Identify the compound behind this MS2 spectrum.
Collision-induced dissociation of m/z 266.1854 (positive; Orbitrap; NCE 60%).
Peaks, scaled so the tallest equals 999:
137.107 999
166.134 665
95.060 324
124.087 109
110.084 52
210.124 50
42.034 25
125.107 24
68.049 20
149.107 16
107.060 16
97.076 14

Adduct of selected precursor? [M+H]+. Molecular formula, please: C14H23N3O2. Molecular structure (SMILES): CC(C)c1n[nH]c2c1CN(C(=O)OC(C)(C)C)CC2.
